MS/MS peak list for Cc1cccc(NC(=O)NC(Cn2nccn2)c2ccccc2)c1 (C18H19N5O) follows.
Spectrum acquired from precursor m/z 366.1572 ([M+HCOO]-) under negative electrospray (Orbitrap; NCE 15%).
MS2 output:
44.9976 100; 68.0247 64 "C2H2N3-"; 251.1172 61 "C16H15N2O-"; 106.0654 28 "C7H8N-"; 320.1496 13 "C18H18N5O-"; 118.0653 6 "C8H8N-"
